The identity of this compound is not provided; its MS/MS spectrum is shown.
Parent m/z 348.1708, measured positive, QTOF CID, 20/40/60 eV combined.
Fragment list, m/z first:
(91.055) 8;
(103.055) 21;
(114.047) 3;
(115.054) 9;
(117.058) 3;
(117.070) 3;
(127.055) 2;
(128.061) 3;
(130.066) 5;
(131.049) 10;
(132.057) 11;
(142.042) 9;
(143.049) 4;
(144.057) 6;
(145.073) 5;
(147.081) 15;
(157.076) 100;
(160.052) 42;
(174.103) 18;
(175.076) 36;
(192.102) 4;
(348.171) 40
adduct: [M+H]+
formula: C21H21N3O2
groups: amide; methoxy; benzene ring; imidazole
smiles: COc1ccc(C2CC2C(=O)NCc2ncc(-c3ccccc3)[nH]2)cc1
